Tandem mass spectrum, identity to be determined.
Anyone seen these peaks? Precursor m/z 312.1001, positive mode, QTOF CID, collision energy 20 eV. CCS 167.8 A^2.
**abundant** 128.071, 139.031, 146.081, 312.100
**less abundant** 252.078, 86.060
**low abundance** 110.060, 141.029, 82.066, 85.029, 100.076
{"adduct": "[M+H]+", "fragments": "252.078 C13H15ClNO2+; 146.081 C6H12NO3+; 139.031 C8H8Cl+; 128.071 C6H10NO2+; 86.060 C4H8NO+", "neutral_losses": "C2H4O2 (acetic acid) to 252.078", "formula": "C15H18ClNO4", "rdbe": "7", "smiles": "C1CN(C(=O)Cc2c(C)cccc2Cl)CC(CC(=O)O)O1"}
